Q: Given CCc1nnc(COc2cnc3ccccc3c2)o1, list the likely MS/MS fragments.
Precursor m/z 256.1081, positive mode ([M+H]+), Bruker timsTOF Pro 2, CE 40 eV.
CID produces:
89.039 3 / 90.047 4 / 91.054 3 / 112.063 3 "C5H8N2O+" / 117.058 100 "C8H7N+" / 128.050 6 "C9H6N+" / 130.066 8 "C9H8N+" / 145.053 19 "C9H7NO+" / 146.060 63 "C9H8NO+" / 155.061 3 / 158.061 5 "C10H8NO+"
